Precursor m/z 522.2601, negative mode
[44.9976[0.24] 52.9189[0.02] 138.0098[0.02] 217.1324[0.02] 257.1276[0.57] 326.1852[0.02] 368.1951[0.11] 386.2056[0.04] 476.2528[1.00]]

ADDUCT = [M+HCOO]-
CANDIDATE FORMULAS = C22H36N7O3P (+0.4 ppm), C16H35F4N9OS (-0.5 ppm), C23H35F4N3O3 (+0.9 ppm), C28H35N3O4 (-1.8 ppm), C17H38ClF2N7O4 (-4.8 ppm); 64 CHNOPSFCl formulas within 5 ppm
FORMULA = C28H35N3O4
FRAGMENTS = 476.2528 C28H34N3O4-, 386.2056 C21H28N3O4-, 257.1276 C15H17N2O2-
SMILES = COc1ccc(C(=O)N(C2CCCC2)C2(C(=O)NCc3ccccc3)CCN(C(C)=O)CC2)cc1
NAME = 1-ACETYL-N-BENZYL-4-(N-CYCLOPENTYL4-METHOXYBENZAMIDO)PIPERIDINE-4-CARBOXAMIDE
INSTRUMENT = Orbitrap ID-X
COLLISION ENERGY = NCE 15
